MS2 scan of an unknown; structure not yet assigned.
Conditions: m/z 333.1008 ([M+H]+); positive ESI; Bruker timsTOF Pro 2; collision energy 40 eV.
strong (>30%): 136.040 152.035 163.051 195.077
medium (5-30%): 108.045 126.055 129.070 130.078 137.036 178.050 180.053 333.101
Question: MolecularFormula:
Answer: C17H17ClN2O3
Question: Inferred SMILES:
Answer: COc1cc(=O)[nH]cc1C(=O)NC1CC(c2cccc(Cl)c2)C1
